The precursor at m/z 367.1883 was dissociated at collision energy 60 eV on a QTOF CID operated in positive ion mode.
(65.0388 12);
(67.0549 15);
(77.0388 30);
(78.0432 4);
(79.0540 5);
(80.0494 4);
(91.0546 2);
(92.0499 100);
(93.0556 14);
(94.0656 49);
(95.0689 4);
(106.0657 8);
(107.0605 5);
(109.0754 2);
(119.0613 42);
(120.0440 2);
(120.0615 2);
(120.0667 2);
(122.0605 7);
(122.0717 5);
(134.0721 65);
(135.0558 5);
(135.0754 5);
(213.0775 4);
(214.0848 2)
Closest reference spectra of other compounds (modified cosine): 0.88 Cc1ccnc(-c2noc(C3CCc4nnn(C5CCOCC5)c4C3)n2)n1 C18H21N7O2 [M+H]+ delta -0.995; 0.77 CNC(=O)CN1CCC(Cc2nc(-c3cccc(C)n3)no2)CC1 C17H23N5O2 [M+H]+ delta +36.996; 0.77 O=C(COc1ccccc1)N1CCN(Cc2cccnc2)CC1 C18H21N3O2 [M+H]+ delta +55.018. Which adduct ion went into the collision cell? [M+H]+. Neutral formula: C19H22N6O2. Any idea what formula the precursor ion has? C19H23N6O2+. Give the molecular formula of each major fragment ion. 134.0721 C7H8N3+; 119.0613 C7H7N2+; 94.0656 C6H8N+; 92.0499 C6H6N+; 77.0388 C6H5+. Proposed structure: c1(-c2noc(C3CCc4nnn(C5CCOCC5)c4C3)n2)cc(C)ccn1. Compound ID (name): 6-[3-(4-methylpyridin-2-yl)-1,2,4-oxadiazol-5-yl]-1-(oxan-4-yl)-4,5,6,7-tetrahydro-1H-1,2,3-benzotriazole.
